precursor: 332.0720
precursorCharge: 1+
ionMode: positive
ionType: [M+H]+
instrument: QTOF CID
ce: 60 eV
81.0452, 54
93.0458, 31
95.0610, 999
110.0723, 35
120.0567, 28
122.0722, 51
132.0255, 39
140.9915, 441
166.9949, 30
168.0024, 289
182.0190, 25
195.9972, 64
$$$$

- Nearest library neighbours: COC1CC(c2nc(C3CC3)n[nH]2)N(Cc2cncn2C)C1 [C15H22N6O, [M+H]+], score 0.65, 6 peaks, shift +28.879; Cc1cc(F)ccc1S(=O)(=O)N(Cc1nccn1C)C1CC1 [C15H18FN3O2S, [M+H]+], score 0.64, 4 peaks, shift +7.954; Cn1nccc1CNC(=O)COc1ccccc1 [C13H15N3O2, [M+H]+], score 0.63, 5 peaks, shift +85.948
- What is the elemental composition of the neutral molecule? C15H11ClFN5O
- Which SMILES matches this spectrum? Cn1nccc1Cc1noc(-c2[nH]c3ccc(F)cc3c2Cl)n1
